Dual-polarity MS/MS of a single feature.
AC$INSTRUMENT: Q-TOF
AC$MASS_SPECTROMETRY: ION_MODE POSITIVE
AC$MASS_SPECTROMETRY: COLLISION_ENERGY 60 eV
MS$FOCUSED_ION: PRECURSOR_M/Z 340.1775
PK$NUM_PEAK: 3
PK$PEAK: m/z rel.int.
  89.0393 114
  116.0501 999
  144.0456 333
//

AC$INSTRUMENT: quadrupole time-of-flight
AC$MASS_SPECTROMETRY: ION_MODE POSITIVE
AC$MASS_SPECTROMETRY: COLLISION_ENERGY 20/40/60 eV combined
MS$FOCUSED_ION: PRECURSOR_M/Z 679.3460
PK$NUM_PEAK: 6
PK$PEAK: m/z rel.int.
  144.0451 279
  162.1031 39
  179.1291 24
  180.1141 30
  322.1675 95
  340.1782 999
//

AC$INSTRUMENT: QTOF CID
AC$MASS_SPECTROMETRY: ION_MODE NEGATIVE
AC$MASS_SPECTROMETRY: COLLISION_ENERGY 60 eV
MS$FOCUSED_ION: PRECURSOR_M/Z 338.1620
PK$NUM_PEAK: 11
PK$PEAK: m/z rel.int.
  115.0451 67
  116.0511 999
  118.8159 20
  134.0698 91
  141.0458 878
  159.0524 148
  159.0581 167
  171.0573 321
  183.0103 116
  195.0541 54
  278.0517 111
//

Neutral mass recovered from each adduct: 339.1702 from 340.1775 as [M+H]+, 339.1694 from 679.3460 as [2M+H]+, 339.1693 from 338.1620 as [M-H]-.
Which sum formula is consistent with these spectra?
C18H21N5O2
Annotate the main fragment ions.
from the [2M+H]+ precursor, 340.1782 C18H22N5O2+, 322.1675 C18H20N5O+, 162.1031 C9H12N3+, 144.0451 C9H6NO+
Best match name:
N-{[(1R,2R,4S)-2-hydroxy-4-(4-methyl-4H-1,2,4-triazol-3-yl)cyclopentyl]methyl}-1H-indole-4-carboxamide
Proposed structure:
Cn1cnnc1C1CC(O)C(CNC(=O)c2cccc3[nH]ccc23)C1
